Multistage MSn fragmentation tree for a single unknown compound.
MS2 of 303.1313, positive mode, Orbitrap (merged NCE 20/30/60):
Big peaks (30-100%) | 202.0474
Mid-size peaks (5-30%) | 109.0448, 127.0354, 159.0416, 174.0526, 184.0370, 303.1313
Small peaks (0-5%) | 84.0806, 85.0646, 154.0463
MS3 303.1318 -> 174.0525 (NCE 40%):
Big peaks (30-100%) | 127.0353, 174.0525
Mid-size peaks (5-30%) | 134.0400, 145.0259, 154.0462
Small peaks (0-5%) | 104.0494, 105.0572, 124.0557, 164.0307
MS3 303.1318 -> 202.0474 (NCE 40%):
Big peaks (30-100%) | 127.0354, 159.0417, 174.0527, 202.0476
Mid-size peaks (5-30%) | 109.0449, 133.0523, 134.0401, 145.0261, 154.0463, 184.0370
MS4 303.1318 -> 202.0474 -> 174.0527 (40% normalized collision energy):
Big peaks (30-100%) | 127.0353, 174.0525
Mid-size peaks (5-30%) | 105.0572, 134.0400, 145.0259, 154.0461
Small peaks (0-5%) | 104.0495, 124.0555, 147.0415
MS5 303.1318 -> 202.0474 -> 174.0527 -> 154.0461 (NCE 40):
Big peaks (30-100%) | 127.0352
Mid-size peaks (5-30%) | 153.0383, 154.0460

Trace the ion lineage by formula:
C14H18F3N2O2+ -(C6H11NO2)-> C8H7F3N+
C14H18F3N2O2+ -(C5H11NO)-> C9H7F3NO+ -(CO)-> C8H7F3N+ -(FH)-> C8H6F2N+
Q: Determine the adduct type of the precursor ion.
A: [M+H]+
Q: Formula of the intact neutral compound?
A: C14H17F3N2O2
Q: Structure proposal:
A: CNc1ccc(C(F)(F)F)cc1C(=O)NC1(C)CCOC1
